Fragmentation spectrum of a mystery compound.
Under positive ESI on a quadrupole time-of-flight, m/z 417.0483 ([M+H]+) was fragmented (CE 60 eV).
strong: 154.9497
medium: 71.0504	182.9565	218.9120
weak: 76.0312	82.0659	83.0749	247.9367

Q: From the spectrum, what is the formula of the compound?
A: C16H21BrN2O4S
Q: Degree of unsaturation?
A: 7
Q: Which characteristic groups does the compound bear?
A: amide, sulfonamide, benzene ring, piperidine, aryl bromide
Q: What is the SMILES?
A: O=C(NC1CCCN(S(=O)(=O)c2ccc(Br)cc2)C1)C1CCCO1
